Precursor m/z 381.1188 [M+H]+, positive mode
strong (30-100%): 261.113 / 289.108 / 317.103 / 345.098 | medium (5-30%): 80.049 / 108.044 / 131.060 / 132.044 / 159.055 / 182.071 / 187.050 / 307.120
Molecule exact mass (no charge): 380.1121. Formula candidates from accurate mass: C10H26FN4O4PS2 (-0.5 ppm), C19H16N4O5 (-1.4 ppm), C11H18ClFN8O4 (-2.2 ppm); 76 CHNOPSFCl formulas within 5 ppm. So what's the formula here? C19H16N4O5. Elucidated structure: O=C(O)Cc1ccc(Nc2nccc(Nc3ccc(O)c(C(=O)O)c3)n2)cc1. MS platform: Orbitrap ID-X. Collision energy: 60% (normalized).
